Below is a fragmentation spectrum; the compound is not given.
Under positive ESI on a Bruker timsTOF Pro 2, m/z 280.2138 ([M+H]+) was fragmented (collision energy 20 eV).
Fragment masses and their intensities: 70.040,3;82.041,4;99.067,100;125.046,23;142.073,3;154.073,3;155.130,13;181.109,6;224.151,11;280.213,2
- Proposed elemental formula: C14H25N5O
- What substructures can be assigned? urea
- 2D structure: CC1(CCNC(=O)NCc2ncnn2C(C)(C)C)CC1
- What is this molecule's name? 1-[(1-tert-butyl-1H-1,2,4-triazol-5-yl)methyl]-3-[2-(1-methylcyclopropyl)ethyl]urea
